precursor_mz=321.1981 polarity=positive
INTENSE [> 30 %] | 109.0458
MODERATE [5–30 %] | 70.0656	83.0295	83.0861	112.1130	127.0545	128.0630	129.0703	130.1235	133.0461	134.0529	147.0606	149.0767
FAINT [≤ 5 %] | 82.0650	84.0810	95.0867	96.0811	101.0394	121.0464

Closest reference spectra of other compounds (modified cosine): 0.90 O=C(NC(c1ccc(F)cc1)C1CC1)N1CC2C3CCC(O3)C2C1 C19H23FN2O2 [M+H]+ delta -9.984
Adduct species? [M+H]+
Possible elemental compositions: C18H25FN2O2 (+2.6 ppm), C16H30FO3P (-2.6 ppm), C15H29FN2O2S (-8.0 ppm), C13H23F3N6 (-8.8 ppm), C15H26F6 (-9.5 ppm); 19 CHNOPSFCl formulas within 10 ppm
Formula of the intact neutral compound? C18H25FN2O2
Is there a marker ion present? 109.0458 = fluorobenzyl, 84.0810 = tetrahydropyridinium (piperidine type)
Putative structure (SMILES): C(O)C1(C)CCN(C(=O)NC2CC(c3ccc(F)cc3)C2)CC1
MS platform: Bruker timsTOF Pro 2
Collision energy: 60 eV
CCS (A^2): 186.4
